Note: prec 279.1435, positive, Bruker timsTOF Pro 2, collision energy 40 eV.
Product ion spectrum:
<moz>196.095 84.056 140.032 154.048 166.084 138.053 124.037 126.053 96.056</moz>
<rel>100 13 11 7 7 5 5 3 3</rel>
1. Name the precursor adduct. [M+H]+
2. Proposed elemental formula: C11H17F3N4O
3. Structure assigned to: 2,2-dimethyl-4-[(1-methyl-1H-1,2,3-triazol-5-yl)methyl]-6-(trifluoromethyl)morpholine
4. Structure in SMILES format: Cn1nncc1CN1CC(C(F)(F)F)OC(C)(C)C1
